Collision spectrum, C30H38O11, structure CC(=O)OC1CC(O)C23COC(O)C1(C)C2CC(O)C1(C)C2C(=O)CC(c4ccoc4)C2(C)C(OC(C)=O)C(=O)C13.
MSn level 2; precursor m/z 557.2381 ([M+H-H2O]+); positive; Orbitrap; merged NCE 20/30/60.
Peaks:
high, > 30 %: 95.0487	121.0280	163.0750	261.1125	373.1804	391.1905	401.1754	419.1854	437.1960	557.2373. mid, 5–30 %: 93.0331	325.1439.
